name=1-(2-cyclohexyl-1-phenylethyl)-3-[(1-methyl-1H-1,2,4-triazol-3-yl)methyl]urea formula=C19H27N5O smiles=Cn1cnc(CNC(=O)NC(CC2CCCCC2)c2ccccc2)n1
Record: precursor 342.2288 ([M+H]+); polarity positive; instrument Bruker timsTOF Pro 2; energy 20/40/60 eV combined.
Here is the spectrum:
[69.045,7] [83.086,3][C6H11+] [91.055,41][C7H7+] [96.056,79][C4H6N3+] [105.071,13][C8H9+] [113.083,100][C4H9N4+] [156.089,11][C5H10N5O+] [187.149,4][C14H19+]
